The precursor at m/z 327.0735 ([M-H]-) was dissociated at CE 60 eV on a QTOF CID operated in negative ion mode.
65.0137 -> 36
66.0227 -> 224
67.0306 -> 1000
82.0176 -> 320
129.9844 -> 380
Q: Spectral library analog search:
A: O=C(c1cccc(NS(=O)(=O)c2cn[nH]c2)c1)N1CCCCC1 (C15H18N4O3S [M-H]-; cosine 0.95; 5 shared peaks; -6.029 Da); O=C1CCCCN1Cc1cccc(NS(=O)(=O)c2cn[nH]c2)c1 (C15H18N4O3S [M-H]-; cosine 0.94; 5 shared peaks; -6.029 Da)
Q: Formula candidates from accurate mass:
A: C13H14F2N4O2S (+0.7 ppm), C14H15F2N2O3P (+5.9 ppm), C8H17FN6O3S2 (+6.2 ppm), C11H20O9S (-6.2 ppm), C13H9FN8O2 (-7.5 ppm); 83 CHNOPSFCl formulas within 10 ppm
Q: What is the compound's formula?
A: C13H14F2N4O2S
Q: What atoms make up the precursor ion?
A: C13H13F2N4O2S-
Q: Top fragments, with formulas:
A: 129.9844 C3H2N2O2S-; 67.0306 C3H3N2-; 66.0227 C3H2N2-
Q: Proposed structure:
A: O=S(=O)(NC1CCN(c2ccc(F)cc2F)C1)c1cn[nH]c1
